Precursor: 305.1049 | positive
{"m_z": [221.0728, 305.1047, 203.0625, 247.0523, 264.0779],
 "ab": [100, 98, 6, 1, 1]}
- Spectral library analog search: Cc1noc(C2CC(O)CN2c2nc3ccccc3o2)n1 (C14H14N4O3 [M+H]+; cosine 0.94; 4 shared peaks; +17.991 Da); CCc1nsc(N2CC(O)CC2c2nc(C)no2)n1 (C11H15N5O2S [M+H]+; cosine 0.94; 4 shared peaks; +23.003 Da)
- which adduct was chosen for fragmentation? [M+H]+
- Chemical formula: C14H13FN4O3
- Which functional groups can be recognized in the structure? alcohol, benzene ring, pyrrolidine, aryl fluoride
- Enter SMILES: N1(c2nc3cc(F)ccc3o2)CC(O)CC1c1nc(C)no1
- Instrument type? Bruker timsTOF Pro 2
- CE: 20 eV
- CCS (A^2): 165.8
